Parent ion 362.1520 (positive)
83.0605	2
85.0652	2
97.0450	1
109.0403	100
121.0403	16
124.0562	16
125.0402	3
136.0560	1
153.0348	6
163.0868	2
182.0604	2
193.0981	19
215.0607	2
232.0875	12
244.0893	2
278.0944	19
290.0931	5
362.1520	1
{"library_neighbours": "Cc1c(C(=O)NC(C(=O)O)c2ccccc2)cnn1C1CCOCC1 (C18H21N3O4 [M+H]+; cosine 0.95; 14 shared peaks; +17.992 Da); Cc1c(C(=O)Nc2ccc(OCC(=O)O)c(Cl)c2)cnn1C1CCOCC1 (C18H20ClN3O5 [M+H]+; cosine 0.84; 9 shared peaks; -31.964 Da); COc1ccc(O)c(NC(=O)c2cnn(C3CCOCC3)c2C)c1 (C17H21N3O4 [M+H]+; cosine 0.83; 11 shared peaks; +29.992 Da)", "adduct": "[M+H]+", "formula": "C18H20FN3O4", "smiles": "c1(F)ccccc1C(NC(=O)c1cnn(C2CCOCC2)c1C)C(=O)O", "instrument": "Bruker timsTOF Pro 2", "collision_energy": "40 eV", "ccs": "190.8"}
